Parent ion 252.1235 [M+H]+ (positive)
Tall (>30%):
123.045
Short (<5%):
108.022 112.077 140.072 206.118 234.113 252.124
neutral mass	251.1158
candidate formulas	C13H17NO4 (+1.9 ppm), C11H19F2NOS (+2.7 ppm), C8H18ClN5O2 (+5.3 ppm), C7H18N5O3P (+6.0 ppm); 9 CHNOPSFCl formulas within 10 ppm
formula	C13H17NO4
rdbe	6
name	3-(5-ethylfuran-2-amido)cyclopentane-1-carboxylic acid
smiles	CCc1ccc(C(=O)NC2CCC(C(=O)O)C2)o1
instrument	Bruker timsTOF Pro 2
collision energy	20/40/60 eV combined
ccs	157.1
